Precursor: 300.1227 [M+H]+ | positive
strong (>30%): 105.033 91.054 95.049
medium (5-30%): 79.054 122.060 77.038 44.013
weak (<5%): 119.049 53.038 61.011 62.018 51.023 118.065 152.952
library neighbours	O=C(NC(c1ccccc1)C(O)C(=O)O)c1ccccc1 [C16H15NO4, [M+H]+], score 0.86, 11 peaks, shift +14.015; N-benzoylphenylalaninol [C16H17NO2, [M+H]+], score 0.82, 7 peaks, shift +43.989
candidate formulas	C17H17NO4 (-1.1 ppm), C12H18ClN5O2 (+1.7 ppm), C11H26NO2PS2 (+3.9 ppm); 19 CHNOPSFCl formulas within 5 ppm
formula	C17H17NO4
fragments	122.060 C7H8NO+; 105.033 C7H5O+; 91.054 C7H7+; 79.054 C6H7+; 77.038 C6H5+; 44.013 CH2NO+
class	Benzenoids > Benzene and substituted derivatives > Benzoic acids and derivatives
smiles	COC(=O)C(O)C(NC(=O)c1ccccc1)c1ccccc1
instrument	Orbitrap ID-X
collision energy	NCE 60
